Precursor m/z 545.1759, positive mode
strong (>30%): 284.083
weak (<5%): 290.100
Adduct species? [2M+Na]+
Neutral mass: 261.0936
Neutral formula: C13H15N3OS
Q: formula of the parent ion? C26H30N6NaO2S2+
Instrument: Bruker timsTOF Pro 2
CE: 20/40 eV combined
Collision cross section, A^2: 231.8
